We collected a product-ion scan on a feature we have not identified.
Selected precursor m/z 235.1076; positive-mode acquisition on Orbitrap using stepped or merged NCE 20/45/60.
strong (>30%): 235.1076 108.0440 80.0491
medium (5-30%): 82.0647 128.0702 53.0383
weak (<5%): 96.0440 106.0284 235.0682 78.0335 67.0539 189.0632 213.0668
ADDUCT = [M+H]+
FORMULA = C12H14N2O3
SMILES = O=C(O)C1CCN(C(=O)c2cccnc2)CC1
